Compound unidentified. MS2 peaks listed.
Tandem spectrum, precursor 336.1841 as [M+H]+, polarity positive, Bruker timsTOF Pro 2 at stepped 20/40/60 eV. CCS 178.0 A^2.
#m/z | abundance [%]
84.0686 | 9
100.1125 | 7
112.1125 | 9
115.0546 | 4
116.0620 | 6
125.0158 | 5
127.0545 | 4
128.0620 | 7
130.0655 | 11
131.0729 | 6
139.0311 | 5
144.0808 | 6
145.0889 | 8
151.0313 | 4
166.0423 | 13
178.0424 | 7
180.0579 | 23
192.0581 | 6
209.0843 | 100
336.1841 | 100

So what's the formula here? C18H26ClN3O. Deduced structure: CC1CCN(C(=O)CN2CCNCC2c2cccc(Cl)c2)CC1.
